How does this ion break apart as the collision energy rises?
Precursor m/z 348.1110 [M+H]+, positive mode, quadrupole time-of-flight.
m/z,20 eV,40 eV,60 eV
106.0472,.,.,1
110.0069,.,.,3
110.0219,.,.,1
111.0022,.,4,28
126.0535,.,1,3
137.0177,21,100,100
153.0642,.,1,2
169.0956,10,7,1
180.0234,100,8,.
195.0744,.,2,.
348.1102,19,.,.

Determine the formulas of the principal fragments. 180.0234 C7H6N3OS+. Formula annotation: C13H16F3N5OS. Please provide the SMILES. O=C(NCc1cn2ccsc2n1)N1CCN(CC(F)(F)F)CC1. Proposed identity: N-({imidazo[2,1-b][1,3]thiazol-6-yl}methyl)-4-(2,2,2-trifluoroethyl)piperazine-1-carboxamide.
